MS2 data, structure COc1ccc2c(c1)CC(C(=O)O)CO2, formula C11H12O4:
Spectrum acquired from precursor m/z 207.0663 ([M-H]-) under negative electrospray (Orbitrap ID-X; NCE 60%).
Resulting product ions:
103.0550	2
121.0291	3
133.0289	25
147.0444	7
148.0524	100
